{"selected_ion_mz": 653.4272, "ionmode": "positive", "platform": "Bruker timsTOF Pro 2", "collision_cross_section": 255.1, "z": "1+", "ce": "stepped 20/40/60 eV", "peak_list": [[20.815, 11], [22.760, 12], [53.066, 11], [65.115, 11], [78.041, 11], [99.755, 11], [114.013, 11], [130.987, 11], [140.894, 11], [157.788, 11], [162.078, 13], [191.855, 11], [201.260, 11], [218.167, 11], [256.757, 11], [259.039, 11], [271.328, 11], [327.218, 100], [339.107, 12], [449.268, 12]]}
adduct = [2M+H]+
neutral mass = 326.2107
formula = C19H26N4O
groups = amide; aniline nitrogen; benzene ring; piperidine; pyrazole
smiles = CCn1cc(C2CCN(C(=O)c3ccc(N(C)C)cc3)CC2)cn1
